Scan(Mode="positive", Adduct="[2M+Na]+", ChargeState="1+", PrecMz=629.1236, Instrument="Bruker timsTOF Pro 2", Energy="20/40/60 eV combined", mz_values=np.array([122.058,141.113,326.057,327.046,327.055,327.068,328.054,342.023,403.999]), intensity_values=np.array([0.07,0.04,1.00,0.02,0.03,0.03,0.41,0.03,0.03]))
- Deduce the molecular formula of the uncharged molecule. C13H15ClFNO4
- Substructures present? carboxylic acid, amide, benzene ring, aryl fluoride, aryl chloride
- Proposed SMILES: CCN(CCC(=O)O)C(=O)COc1ccc(F)c(Cl)c1
